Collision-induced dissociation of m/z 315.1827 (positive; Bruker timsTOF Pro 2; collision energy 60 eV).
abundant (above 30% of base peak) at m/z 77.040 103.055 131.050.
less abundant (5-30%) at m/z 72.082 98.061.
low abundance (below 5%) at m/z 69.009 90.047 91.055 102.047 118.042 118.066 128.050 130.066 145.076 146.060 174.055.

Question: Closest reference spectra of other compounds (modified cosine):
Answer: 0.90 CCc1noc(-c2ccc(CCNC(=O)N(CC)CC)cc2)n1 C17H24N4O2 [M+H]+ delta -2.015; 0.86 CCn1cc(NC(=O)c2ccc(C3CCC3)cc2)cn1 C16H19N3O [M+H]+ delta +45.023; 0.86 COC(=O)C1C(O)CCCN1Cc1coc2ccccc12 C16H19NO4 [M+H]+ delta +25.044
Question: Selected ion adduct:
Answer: [M+H]+
Question: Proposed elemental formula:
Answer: C17H22N4O2
Question: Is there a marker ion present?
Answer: 91.055 = benzyl/tropylium, 77.040 = phenyl
Question: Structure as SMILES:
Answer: CCc1noc(-c2ccc(CCNC(=O)N3CCCC3)cc2)n1
